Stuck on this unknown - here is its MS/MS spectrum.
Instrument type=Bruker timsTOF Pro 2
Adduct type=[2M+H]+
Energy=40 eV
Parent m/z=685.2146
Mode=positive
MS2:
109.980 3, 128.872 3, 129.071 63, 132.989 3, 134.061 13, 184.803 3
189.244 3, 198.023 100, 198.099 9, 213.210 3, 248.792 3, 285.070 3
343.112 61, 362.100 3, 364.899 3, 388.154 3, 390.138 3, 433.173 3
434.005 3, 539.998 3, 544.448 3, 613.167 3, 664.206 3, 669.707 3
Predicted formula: C18H18N2O3S
Annotated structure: Cc1ccc(S(N)(=O)=O)c(C(=O)NC2C3Cc4ccccc4C32)c1
